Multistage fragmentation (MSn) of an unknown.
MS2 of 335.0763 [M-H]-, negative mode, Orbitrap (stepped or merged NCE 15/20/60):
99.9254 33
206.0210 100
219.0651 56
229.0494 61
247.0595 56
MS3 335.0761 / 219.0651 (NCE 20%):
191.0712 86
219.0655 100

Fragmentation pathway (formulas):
C16H15O8-, minus C4H4O4 gives C12H11O4-
FORMULA: C16H16O8
SMILES: CC1OC(CC(=O)O)CC2(O)C(=O)c3cccc(O)c3C(=O)C12O
NAME: Nanaomycin F
